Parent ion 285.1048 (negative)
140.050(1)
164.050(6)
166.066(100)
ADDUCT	[M-H]-
FORMULA	C16H15FN2O2
PRECURSOR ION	C16H14FN2O2-
FRAGMENTS	166.066 C12H8N-, 164.050 C12H6N-
GROUPS	amide, benzene ring, pyridine, aryl fluoride
SMILES	O=C(NC1COC1)c1cc(C2CC2)nc2ccc(F)cc12
INSTRUMENT	Bruker timsTOF Pro 2
COLLISION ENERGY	60 eV
CCS	170.2
